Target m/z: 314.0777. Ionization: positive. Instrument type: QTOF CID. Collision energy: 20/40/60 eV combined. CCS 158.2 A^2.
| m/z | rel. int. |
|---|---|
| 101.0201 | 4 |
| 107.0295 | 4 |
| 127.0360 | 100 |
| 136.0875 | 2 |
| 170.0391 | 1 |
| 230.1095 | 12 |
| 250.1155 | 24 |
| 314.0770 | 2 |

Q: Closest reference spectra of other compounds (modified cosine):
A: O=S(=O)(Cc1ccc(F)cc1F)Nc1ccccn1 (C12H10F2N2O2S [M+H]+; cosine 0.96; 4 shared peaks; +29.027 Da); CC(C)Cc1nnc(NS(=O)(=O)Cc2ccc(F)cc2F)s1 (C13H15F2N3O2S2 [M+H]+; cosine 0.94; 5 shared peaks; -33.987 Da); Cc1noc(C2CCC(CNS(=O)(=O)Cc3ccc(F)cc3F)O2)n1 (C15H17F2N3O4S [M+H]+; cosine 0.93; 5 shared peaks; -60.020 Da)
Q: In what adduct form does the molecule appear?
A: [M+H]+
Q: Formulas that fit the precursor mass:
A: C13H13F2N3O2S (+2.5 ppm), C14H16ClNO5 (-4.1 ppm), C11H15F3NO4P (+4.3 ppm), C10H12ClN7O3 (+4.5 ppm); 58 CHNOPSFCl formulas within 10 ppm
Q: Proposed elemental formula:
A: C13H13F2N3O2S
Q: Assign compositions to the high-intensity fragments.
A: 127.0360 C7H5F2+; 107.0295 C7H4F+
Q: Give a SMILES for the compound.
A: Cc1cc(C)nc(NS(=O)(=O)Cc2ccc(F)cc2F)n1
Q: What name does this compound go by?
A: 1-(2,4-difluorophenyl)-N-(4,6-dimethylpyrimidin-2-yl)methanesulfonamide
